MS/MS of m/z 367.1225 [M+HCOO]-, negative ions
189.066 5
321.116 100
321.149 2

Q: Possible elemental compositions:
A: C15H16F2N4O2 (+0.5 ppm), C20H19ClN2 (+1.9 ppm), C10H16F6N4O (+4.6 ppm); 25 CHNOPSFCl formulas within 5 ppm
Q: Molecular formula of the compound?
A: C15H16F2N4O2
Q: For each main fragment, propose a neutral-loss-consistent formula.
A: 321.116 C15H15F2N4O2-, 189.066 C10H9N2O2-
Q: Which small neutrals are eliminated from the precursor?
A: CH2O2 (formic acid from the adduct) to 321.116
Q: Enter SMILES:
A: CNC(=O)c1ccc(C)c(NC(=O)c2cn(C)nc2C(F)F)c1
Q: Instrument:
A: Orbitrap ID-X
Q: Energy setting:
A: 20% (normalized)
